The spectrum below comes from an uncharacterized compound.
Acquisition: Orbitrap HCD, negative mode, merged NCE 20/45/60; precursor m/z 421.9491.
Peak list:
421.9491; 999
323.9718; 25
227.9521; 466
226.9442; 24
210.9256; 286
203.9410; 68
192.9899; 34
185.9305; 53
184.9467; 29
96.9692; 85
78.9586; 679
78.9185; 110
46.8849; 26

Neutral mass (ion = [M-H]-): 421.9491 + 1.0073 = 422.9564 Da.
Elemental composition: C10H11BrN5O7P, -3.7 ppm, RDBE 8.
Here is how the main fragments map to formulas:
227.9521 C5H3BrN5O-, loss of C5H7O6P
210.9256 C5BrN4O-, loss of C5H10NO6P
96.9692 H2O4P-, loss of C10H8BrN5O3; dihydrogen phosphate
78.9586 O3P-, loss of C10H10BrN5O4; metaphosphate
78.9185 Br-, loss of C10H10N5O7P; bromide
Formula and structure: C10H11BrN5O7P; Nc1nc(=O)c2nc(Br)n(C3OC4COP(=O)(O)OC4C3O)c2[nH]1
Isomers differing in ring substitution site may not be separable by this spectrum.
